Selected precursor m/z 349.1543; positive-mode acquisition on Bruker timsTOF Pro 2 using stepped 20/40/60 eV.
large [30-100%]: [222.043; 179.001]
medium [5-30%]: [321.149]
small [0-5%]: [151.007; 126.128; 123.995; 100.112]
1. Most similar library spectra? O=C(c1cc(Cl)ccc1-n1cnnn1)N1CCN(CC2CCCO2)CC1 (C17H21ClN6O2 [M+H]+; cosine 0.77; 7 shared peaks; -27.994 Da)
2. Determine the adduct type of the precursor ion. [M+H]+
3. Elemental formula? C16H21ClN6O
4. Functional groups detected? amide; tertiary amine; benzene ring; piperidine; aryl chloride
5. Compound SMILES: CC1CCCCN1CCNC(=O)c1ccc(-n2cnnn2)cc1Cl
